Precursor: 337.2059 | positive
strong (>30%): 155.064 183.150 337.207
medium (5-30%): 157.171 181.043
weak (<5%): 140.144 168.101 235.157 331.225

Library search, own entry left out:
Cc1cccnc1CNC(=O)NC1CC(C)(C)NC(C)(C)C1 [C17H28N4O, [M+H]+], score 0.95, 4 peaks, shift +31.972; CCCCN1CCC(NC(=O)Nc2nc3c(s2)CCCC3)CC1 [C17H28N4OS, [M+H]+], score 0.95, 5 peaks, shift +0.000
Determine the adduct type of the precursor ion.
[M+H]+
What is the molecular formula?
C17H28N4OS
Annotated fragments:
183.150 C10H19N2O+; 181.043 C8H9N2OS+; 157.171 C9H21N2+; 155.064 C7H11N2S+
Substructures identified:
tertiary amine, urea, piperidine, thiazole
Putative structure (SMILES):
CC(C)CN1CCC(NC(=O)Nc2nc3c(s2)CCCC3)CC1
Instrument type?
Bruker timsTOF Pro 2
Which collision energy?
20 eV
Collision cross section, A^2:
188.8
